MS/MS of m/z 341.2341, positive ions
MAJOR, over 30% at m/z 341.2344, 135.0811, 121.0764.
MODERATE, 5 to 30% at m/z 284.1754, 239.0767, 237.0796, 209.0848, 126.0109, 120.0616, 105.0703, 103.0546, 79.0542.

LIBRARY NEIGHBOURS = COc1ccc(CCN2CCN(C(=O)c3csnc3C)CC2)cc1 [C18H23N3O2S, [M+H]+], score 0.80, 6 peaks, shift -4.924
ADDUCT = [M+H]+
FORMULA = C20H28N4O
FRAGMENTS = 284.1754 C17H22N3O+, 135.0811 C9H11O+, 121.0764 C7H9N2+, 105.0703 C8H9+, 103.0546 C8H7+
RDBE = 9
GROUPS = methoxy, secondary amine, tertiary amine, benzene ring, pyridine, piperazine
SMILES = COc1ccc(C(C)NCc2ccnc(N3CCN(C)CC3)c2)cc1
INSTRUMENT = Bruker timsTOF Pro 2
COLLISION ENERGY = stepped 20/40/60 eV
CCS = 180.1
